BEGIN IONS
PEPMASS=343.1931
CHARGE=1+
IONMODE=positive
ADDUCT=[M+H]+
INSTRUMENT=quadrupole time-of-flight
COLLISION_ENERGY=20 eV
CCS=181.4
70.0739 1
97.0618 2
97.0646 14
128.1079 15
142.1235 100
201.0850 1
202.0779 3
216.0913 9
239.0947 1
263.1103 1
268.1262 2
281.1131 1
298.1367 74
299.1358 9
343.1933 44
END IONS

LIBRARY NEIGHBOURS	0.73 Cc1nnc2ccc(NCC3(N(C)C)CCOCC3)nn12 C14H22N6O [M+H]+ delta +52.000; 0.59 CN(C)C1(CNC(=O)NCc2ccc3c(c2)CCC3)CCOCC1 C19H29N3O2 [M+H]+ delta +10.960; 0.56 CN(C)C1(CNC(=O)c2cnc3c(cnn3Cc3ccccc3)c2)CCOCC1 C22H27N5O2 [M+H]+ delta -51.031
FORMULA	C19H23FN4O
SMILES	Cc1cc(F)cc2c(NCC3(N(C)C)CCOCC3)c(C#N)cnc12
